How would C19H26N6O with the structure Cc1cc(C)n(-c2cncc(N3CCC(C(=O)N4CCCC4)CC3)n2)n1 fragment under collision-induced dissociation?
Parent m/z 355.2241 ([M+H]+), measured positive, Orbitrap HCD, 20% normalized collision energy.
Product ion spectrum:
179.0814 18
256.1551 4 C14H18N5+
284.1509 29 C15H18N5O+
355.2230 100 C19H27N6O+
